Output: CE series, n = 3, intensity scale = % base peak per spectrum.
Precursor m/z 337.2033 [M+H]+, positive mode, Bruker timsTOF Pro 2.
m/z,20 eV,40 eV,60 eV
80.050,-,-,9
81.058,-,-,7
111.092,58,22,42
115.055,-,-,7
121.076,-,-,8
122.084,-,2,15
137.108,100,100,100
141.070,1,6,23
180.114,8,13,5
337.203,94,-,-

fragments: 180.114 C9H14N3O+, 141.070 C11H9+, 137.108 C8H13N2+, 122.084 C7H10N2+, 111.092 C6H11N2+
formula: C20H24N4O
smiles: Cc1nn(C)c(C)c1C(C)NC(=O)NCc1cccc2ccccc12
